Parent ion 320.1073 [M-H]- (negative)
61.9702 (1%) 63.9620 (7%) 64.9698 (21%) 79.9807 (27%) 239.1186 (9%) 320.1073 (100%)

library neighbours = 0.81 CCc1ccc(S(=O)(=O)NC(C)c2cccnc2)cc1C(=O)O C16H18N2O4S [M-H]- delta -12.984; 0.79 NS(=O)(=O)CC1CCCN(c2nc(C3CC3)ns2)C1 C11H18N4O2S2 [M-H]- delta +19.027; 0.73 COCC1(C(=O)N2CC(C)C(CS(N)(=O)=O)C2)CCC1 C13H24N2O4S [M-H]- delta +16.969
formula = C15H19N3O3S
fragments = 239.1186 C15H15N2O-, 79.9807 H2NO2S-, 64.9698 HO2S-, 63.9620 O2S-
smiles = NS(=O)(=O)CC1CCCN(C(=O)c2cc3ccccc3[nH]2)C1
instrument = Orbitrap ID-X
collision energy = NCE 20
